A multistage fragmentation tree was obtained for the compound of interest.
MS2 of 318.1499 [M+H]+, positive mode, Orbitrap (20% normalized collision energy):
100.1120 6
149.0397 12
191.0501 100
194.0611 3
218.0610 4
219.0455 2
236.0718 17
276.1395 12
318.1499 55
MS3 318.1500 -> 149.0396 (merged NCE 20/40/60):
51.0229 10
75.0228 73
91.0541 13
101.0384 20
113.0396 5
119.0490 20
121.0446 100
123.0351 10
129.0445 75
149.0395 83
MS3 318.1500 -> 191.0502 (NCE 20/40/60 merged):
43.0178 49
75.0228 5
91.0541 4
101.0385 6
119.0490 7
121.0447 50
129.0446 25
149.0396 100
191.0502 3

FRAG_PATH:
C18H21FNO3+ -(C9H15NO2)-> C9H6FO+
C18H21FNO3+ -(C7H13NO)-> C11H8FO2+
Question: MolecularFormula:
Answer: C18H20FNO3
Question: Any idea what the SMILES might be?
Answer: CC(=O)C1=C(O)C(=O)N(C2CCCCC2)C1c1ccc(F)cc1
Question: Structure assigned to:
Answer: 4-acetyl-1-cyclohexyl-5-(4-fluorophenyl)-3-hydroxy-1,5-dihydro-2H-pyrrol-2-one
